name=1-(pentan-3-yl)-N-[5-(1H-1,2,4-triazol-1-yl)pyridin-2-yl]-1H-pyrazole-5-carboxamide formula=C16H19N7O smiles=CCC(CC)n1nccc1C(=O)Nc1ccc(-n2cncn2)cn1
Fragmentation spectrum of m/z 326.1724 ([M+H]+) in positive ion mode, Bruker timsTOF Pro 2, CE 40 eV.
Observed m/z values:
91.029:3 (C5H3N2+);95.024:100 (C4H3N2O+);145.051:23 (C7H5N4+);162.078:49 (C7H8N5+);165.103:2 (C9H13N2O+);188.057:5 (C8H6N5O+);238.084:28 (C11H8N7+)
